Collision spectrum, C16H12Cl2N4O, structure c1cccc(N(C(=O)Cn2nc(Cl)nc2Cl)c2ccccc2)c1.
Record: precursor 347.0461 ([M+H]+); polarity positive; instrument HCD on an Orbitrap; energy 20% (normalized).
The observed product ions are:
MAJOR (30-100%):
210.0914 [C14H12NO+], 347.0455 [C16H13Cl2N4O+]
MODERATE (5-30%):
182.0963 [C13H12N+], 329.0353 [C16H11Cl2N4+]
MINOR (0-5%):
132.0446 [C8H6NO+], 169.0888 [C12H11N+], 170.0965 [C12H12N+], 311.0701 [C16H12ClN4O+]
